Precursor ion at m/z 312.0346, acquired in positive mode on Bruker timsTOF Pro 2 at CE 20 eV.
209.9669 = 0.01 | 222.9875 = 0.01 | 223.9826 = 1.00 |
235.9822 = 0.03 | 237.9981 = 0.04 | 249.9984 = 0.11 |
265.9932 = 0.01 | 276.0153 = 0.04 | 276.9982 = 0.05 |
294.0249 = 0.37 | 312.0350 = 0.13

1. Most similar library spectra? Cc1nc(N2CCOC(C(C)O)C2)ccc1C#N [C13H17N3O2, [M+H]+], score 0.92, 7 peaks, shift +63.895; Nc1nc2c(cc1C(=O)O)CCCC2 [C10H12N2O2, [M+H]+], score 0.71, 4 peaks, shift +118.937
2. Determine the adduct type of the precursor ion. [M+H]+
3. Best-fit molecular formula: C12H14BrN3O2
4. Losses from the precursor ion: H2O (water) to 294.0249, H4O2 (two waters) to 276.0153
5. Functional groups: alcohol, nitrile, pyridine, morpholine, aryl bromide
6. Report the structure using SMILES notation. CC(O)C1CN(c2ncc(Br)cc2C#N)CCO1
